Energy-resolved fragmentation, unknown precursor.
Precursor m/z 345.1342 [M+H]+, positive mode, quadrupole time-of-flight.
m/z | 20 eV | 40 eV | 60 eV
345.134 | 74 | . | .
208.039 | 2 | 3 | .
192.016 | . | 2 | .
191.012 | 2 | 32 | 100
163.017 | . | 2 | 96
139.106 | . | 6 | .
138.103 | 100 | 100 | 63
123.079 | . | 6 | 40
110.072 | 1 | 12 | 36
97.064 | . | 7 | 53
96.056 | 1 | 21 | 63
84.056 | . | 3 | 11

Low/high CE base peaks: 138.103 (C7H12N3+) / 191.012 (C8H3F4O+).
Question: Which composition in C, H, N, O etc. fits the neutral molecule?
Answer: C15H16F4N4O
Question: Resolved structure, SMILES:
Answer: Cc1nnc(C(NC(=O)c2cccc(C(F)(F)F)c2F)C(C)C)[nH]1
